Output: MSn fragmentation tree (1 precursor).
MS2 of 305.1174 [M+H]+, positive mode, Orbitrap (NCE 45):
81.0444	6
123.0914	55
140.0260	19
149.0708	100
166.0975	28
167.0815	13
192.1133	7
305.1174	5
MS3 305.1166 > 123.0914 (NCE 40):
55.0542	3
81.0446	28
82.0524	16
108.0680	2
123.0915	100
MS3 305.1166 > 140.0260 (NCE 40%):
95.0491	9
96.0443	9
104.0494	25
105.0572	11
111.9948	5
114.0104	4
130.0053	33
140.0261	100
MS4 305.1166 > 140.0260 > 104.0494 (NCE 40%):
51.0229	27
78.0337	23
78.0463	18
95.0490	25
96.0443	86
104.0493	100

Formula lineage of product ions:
C15H18ClN4O+ -(C8H7ClN2O)-> C7H11N2+
C15H18ClN4O+ -(C8H11N3O)-> C7H7ClN+ -(ClH)-> C7H6N+
FORMULA	C15H17ClN4O
SMILES	C1CCc2ncc(C(=O)NC(C)c3ccc(Cl)cn3)n2C1
